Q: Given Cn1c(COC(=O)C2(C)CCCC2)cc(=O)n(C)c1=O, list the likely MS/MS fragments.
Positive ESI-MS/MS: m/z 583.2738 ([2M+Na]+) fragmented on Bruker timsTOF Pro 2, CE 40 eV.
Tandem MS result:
strong (>30%): 303.1323 [C14H20N2NaO4+]
medium (5-30%): 169.0594
weak (<5%): 188.0687
